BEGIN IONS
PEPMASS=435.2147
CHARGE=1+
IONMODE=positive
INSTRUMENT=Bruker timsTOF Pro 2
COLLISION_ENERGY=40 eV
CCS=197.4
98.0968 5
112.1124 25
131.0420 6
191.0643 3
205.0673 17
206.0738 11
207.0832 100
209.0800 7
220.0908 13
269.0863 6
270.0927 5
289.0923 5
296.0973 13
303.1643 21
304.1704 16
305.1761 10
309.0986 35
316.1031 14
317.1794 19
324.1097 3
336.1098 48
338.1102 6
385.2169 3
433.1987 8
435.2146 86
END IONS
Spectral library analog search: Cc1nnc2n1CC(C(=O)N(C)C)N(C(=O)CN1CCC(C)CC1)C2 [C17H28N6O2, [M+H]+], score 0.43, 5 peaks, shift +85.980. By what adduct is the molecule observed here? [M+H]+. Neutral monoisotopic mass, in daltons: 434.2064. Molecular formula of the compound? C21H28F2N6S. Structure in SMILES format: Cc1sc2nc(CN3CCC(C)CC3)nc(N(C)Cc3nccn3C(F)F)c2c1C.
